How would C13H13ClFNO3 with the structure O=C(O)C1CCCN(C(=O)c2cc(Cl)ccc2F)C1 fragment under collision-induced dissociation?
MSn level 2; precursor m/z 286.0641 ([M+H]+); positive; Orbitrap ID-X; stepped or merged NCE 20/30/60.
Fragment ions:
large (> 30 %): 156.9850, 268.0534. medium (5–30 %): 240.0588, 286.0642. small (≤ 5 %): 147.0003, 111.0237.
